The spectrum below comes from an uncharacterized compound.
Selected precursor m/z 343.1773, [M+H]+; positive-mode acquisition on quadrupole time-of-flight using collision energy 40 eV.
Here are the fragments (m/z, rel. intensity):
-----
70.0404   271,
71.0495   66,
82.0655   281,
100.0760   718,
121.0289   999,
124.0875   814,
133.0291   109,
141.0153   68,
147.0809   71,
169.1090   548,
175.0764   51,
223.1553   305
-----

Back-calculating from [M+H]+, 343.1773 - 1.0073 yields a neutral mass of 342.1700 Da.
My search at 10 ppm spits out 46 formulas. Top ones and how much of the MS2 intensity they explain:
C18H22N4O3 +2.4 ppm, 100%
C12H23N8O2P +5.5 ppm, 100%
C11H19FN10O2 +6.9 ppm, 100%
Equal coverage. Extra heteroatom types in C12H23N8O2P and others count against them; C18H22N4O3 stands (+2.4 ppm, RDBE 10).
What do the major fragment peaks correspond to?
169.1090 C7H13N4O+, loss of C11H10O2
124.0875 C6H10N3+, loss of C12H13NO3
121.0289 C7H5O2+, loss of C11H18N4O
100.0760 C5H10NO+, loss of C13H13N3O2
82.0655 C5H8N+, loss of C13H15N3O3
This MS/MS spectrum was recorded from O=C(c1ccccc1OCC1CC1)N1CCC(O)(Cn2ccnn2)C1, which has the formula C18H22N4O3.
